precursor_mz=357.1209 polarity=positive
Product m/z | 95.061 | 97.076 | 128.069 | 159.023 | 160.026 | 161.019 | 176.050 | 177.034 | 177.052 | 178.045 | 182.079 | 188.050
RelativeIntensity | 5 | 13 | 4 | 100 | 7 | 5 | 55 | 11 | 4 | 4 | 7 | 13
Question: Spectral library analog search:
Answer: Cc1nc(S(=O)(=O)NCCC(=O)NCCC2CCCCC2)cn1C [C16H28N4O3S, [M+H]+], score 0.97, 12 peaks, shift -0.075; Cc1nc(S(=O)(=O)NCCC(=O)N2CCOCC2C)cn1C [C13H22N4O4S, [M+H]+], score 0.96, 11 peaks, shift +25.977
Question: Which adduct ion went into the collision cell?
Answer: [M+H]+
Question: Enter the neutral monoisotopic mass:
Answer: 356.1130
Question: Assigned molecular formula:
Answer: C12H19F3N4O3S
Question: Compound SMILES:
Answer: Cc1nc(S(=O)(=O)NCCC(=O)N(C)CCC(F)(F)F)cn1C
Question: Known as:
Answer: 3-(1,2-dimethyl-1H-imidazole-4-sulfonamido)-N-methyl-N-(3,3,3-trifluoropropyl)propanamide
Question: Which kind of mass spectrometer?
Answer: Bruker timsTOF Pro 2
Question: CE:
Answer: 40 eV
Question: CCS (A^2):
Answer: 172.3
